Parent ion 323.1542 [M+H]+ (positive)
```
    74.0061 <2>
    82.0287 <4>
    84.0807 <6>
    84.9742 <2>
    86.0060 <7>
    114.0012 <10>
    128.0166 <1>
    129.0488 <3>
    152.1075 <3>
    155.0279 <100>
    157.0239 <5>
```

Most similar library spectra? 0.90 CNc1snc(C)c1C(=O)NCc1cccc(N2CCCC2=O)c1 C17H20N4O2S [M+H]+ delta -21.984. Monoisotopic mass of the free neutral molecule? 322.1463. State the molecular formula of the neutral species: C15H22N4O2S. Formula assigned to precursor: C15H23N4O2S+. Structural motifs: amide; piperidine. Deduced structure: CNc1snc(C)c1C(=O)NC1CCN(C(=O)C2CC2)CC1. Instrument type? Bruker timsTOF Pro 2. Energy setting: 40 eV. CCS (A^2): 172.3.
